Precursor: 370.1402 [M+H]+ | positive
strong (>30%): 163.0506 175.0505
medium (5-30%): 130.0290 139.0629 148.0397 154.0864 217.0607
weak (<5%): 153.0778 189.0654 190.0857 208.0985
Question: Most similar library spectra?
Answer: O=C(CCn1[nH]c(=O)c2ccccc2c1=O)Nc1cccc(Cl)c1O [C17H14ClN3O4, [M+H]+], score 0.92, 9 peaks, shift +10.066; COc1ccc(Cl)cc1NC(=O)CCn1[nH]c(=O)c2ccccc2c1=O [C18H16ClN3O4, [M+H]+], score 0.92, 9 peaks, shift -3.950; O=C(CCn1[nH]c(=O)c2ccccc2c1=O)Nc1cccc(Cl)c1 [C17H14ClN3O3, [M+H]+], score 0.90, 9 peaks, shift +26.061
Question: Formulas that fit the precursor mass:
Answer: C19H19N3O5 (+1.2 ppm), C15H29FNO2PS2 (-8.7 ppm), C21H21FNO2P (+9.6 ppm); 96 CHNOPSFCl formulas within 10 ppm
Question: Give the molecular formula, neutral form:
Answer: C19H19N3O5
Question: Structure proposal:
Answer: COc1ccc(OC)c(NC(=O)CCn2[nH]c(=O)c3ccccc3c2=O)c1
Question: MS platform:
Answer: Bruker timsTOF Pro 2
Question: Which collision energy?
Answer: 40 eV
Question: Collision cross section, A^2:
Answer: 190.7
